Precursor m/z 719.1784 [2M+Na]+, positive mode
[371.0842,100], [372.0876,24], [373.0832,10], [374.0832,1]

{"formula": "C17H17FN2O3S", "rdbe": "10", "instrument": "Bruker timsTOF Pro 2", "collision_energy": "20 eV", "ccs": "259.5"}
